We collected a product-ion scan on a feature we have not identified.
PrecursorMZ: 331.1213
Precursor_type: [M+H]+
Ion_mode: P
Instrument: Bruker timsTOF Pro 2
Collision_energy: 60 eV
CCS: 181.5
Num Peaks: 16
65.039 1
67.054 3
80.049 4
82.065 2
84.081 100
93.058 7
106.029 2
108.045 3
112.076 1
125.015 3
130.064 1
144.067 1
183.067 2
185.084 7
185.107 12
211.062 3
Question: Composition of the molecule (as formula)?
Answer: C18H19ClN2O2
Question: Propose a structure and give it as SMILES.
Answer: O=C(Nc1ccccc1Oc1ccccc1Cl)C1CCCNC1
